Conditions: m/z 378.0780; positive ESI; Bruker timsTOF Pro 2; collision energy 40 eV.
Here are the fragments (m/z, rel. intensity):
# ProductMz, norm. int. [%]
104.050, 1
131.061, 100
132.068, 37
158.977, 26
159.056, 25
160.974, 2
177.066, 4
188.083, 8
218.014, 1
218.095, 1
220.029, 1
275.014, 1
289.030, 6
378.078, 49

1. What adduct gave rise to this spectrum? [M+H]+
2. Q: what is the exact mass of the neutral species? 377.0698
3. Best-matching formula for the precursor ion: C18H18Cl2N3O2+
4. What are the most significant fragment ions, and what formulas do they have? 159.056 C9H7N2O+, 158.977 C7H5Cl2+, 132.068 C8H8N2+, 131.061 C8H7N2+
5. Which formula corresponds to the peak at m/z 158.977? C7H5Cl2+
6. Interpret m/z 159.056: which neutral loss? C9H11Cl2NO
7. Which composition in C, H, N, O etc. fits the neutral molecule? C18H17Cl2N3O2
8. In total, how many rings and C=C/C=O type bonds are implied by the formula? 11
9. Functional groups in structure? amide, alcohol, benzene ring, pyridine, aryl chloride
10. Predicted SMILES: O=C(Cc1c[nH]c2ncccc12)N(CCO)Cc1ccc(Cl)c(Cl)c1
11. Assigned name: N-[(3,4-dichlorophenyl)methyl]-N-(2-hydroxyethyl)-2-{1H-pyrrolo[2,3-b]pyridin-3-yl}acetamide
